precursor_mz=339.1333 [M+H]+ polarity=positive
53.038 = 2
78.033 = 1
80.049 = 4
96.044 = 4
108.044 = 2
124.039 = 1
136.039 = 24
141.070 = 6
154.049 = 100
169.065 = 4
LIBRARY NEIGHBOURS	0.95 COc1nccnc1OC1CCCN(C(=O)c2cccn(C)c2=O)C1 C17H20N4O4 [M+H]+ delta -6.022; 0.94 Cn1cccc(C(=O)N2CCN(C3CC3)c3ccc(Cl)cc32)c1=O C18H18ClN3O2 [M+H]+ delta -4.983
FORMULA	C19H18N2O4
SMILES	Cn1cccc(C(=O)N2CCC3(CC2)OC(=O)c2ccccc23)c1=O
INSTRUMENT	Orbitrap ID-X
COLLISION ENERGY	NCE 60%
